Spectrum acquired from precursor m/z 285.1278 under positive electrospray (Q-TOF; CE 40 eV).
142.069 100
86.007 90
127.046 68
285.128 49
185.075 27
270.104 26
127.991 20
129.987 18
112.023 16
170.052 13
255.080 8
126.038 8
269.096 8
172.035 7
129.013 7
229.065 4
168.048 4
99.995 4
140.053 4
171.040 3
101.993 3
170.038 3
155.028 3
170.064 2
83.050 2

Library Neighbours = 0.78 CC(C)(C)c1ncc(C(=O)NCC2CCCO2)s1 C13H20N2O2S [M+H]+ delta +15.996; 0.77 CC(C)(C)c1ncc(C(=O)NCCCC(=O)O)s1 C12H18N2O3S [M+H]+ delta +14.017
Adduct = [M+H]+
Formula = C13H20N2O3S
Smiles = CC(C)(C)c1ncc(C(=O)NC2CC(O)C(O)C2)s1
